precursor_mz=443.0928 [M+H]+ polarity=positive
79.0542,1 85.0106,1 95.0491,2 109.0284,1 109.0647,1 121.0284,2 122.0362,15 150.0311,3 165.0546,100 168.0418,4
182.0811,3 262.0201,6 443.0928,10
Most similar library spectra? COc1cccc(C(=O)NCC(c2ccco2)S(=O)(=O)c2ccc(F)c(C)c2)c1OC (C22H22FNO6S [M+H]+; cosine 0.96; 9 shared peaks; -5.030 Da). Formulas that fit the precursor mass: C16H20Cl2N8OS (-0.6 ppm), C24H17F3O3S (+1.1 ppm), C19H21ClF2N4S2 (-2.0 ppm), C21H19ClN4O3S (-2.5 ppm), C13H25F2O10PS (-4.3 ppm); 173 CHNOPSFCl formulas within 5 ppm. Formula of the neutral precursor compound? C21H19ClN4O3S. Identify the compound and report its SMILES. n1c(-c2ccc(Cl)cc2)nn2c(CCNC(=O)c3cccc(OC)c3OC)csc12. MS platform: Orbitrap ID-X. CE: NCE 20/30/60 merged.
